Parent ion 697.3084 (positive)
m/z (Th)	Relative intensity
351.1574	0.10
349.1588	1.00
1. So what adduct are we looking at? [2M+H]+
2. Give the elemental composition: C18H24N2O3S
3. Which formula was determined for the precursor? C36H49N4O6S2+
4. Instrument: Bruker timsTOF Pro 2
5. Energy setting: 20 eV
6. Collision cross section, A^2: 277.1
